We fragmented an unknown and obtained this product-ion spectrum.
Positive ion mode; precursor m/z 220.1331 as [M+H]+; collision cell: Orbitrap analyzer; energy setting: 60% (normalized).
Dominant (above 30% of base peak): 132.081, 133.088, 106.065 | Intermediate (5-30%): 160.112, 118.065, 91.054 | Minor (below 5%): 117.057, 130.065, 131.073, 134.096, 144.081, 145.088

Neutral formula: C13H17NO2
Molecular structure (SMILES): CC(CC(=O)O)N1CCCc2ccccc21
